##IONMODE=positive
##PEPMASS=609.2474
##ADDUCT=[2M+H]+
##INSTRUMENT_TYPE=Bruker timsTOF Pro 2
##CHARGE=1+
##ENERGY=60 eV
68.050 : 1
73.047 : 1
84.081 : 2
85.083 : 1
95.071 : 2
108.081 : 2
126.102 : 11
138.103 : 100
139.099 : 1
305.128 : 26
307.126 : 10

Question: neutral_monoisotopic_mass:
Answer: 304.1203
Question: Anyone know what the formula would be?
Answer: C14H17ClN6
Question: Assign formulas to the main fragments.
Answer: 305.128 C14H18ClN6+, 138.103 C7H12N3+, 126.102 C6H12N3+
Question: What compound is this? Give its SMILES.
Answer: c1nc(NCc2nnc(C(C)C)n2C)c(C#N)c(C)c1Cl
